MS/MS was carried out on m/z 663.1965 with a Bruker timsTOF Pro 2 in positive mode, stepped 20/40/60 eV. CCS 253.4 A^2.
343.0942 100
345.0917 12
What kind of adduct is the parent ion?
[2M+Na]+
What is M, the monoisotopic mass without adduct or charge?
320.1040
Chemical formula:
C15H17ClN4O2
